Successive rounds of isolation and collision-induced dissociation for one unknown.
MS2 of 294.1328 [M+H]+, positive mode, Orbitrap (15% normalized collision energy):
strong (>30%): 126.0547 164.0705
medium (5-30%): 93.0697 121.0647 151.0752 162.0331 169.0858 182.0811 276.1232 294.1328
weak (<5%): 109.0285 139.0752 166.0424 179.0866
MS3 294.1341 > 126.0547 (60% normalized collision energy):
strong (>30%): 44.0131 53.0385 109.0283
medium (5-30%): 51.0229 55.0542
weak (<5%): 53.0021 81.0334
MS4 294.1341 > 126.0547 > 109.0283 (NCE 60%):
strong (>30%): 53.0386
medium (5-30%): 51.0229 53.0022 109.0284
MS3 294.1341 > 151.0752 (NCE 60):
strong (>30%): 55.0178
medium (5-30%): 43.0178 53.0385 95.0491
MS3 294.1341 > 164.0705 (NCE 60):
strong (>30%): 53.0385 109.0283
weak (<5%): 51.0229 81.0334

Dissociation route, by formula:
C15H20NO5+ -(C9H12O3)-> C6H8NO2+ -(H3N)-> C6H5O2+
C15H20NO5+ -(C6H9NO3)-> C9H11O2+
C15H20NO5+ -(C6H10O3)-> C9H10NO2+
formula	C15H19NO5
smiles	OC(=O)C1CC2(CC(NC(=O)c3cc(C)co3)CCO2)C1
